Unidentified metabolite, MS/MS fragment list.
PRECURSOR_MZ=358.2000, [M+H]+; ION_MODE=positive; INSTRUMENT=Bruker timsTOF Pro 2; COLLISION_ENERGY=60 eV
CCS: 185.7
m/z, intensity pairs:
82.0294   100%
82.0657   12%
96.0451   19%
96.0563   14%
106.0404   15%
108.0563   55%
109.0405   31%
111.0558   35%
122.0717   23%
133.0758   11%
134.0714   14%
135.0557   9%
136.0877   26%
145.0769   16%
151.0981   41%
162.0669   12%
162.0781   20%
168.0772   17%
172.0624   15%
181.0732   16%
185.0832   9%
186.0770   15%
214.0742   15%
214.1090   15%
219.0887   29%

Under [M+H]+, neutral M equals 358.2000 - 1.0073 = 357.1927 Da.
Got 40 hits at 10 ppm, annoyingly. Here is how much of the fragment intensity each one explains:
C15H28N5O3P -0.7 ppm, 86%
C17H23N7O2 +3.9 ppm, 100%
C14H27N7O2S -5.5 ppm, 88%
C16H27N3O6 +7.7 ppm, 92%
With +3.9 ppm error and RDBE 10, C17H23N7O2 fits the fragments better than the alternatives.
Assign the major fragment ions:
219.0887 C10H11N4O2+, loss of C7H13N3
151.0981 C7H11N4+, loss of C10H13N3O2
136.0877 C7H10N3+, loss of C10H14N4O2
122.0717 C6H8N3+, loss of C11H16N4O2
111.0558 C5H7N2O+, loss of C12H17N5O
109.0405 C5H5N2O+, loss of C12H19N5O
108.0563 C5H6N3+, loss of C12H18N4O2
Which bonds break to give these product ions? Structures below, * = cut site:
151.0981 *N1CCC(c2nncn2*)CC1
122.0717 *C(*)c1nncn1C(C)C
108.0563 *c1nncn1C(C)C
The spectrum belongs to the C17H23N7O2 compound CC(C)n1cnnc1C1CCN(c2c(C#N)c(=O)n(C)c(=O)n2C)CC1.
